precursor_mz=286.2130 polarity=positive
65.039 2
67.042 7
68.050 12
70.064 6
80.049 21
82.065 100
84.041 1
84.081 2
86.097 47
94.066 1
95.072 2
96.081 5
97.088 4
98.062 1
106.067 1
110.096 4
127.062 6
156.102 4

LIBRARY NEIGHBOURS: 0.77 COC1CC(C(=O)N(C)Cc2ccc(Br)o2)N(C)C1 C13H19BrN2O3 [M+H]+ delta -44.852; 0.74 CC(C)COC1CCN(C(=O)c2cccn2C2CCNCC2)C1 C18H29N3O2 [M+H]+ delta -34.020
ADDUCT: [M+H]+
NEUTRAL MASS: 285.2052
FORMULA: C14H27N3O3
RDBE: 3
SMILES: CCN(CC(=O)O)C1CC(NC(=O)CN(C)C(C)C)C1
INSTRUMENT: Bruker timsTOF Pro 2
COLLISION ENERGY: 60 eV
CCS: 177.8
